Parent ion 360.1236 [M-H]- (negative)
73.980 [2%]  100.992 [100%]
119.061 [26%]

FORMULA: C17H20ClN5O2
SMILES: O=C(NC1CC(Cn2cc(Cl)cn2)CC1O)c1cnc(C2CC2)nc1
INSTRUMENT: Bruker timsTOF Pro 2
COLLISION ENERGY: 60 eV
CCS: 193.6
